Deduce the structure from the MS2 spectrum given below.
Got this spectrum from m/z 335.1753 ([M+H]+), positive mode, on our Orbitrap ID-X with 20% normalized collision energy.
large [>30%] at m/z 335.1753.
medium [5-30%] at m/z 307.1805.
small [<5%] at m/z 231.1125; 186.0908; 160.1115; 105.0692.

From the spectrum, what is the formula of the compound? C21H22N2O2
Functional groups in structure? imide, tertiary amine, benzene ring
Annotation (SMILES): Cc1ccc(N2C(=O)CC(N3CCc4ccccc4C3)C2=O)cc1C
